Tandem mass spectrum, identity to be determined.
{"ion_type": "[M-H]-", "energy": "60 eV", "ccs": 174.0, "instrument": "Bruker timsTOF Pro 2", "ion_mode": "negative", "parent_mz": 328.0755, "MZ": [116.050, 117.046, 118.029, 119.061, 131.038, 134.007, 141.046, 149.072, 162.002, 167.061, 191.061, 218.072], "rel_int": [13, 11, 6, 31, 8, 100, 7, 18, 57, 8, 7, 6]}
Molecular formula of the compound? C16H15N3O3S. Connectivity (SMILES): Cc1ccc(C#N)cc1S(=O)(=O)Nc1cnc2c(c1)COCC2.
